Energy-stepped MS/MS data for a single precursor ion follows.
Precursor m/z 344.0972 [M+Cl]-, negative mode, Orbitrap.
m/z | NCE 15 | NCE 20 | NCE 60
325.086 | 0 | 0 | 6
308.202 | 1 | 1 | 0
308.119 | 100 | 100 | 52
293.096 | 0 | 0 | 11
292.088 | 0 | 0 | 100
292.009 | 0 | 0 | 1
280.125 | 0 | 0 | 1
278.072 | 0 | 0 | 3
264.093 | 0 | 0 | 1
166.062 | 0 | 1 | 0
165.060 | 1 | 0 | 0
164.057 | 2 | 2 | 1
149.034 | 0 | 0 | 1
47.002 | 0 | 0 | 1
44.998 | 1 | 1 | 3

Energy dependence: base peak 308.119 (C18H15FN3O-) at low CE -> 292.088 (C17H11FN3O-) at high CE.
- Can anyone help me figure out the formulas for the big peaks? 308.119 C18H15FN3O-, 293.096 C17H12FN3O-, 292.088 C17H11FN3O-
- Molecular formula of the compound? C18H16FN3O
- To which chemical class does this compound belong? Organoheterocyclic compounds > Isoquinolines and derivatives > Isoquinolones and derivatives
- Identity: Pyridone 6
- Proposed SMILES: CC(C)(C)c1nc2c3cc[nH]c(=O)c3c3cc(F)ccc3c2[nH]1
